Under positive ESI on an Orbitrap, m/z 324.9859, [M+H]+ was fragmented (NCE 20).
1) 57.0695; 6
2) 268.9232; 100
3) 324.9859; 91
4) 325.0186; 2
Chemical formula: C9H13IN2OS
Composition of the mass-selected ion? C9H14IN2OS+
Assigned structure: CCCCSc1nc(=O)c(I)c(C)[nH]1
Name: 2-(butylsulfanyl)-5-iodo-6-methyl-4-pyrimidinol
